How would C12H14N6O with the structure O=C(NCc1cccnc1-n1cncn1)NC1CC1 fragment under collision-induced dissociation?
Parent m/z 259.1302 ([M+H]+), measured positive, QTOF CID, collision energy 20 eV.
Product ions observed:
# DOMINANT, over 30%
159.0671 [C8H7N4+]; 202.0732 [C9H8N5O+]
# INTERMEDIATE, 5 to 30%
176.0937 [C8H10N5+]
# MINOR, up to 5%
132.0567 [C7H6N3+]
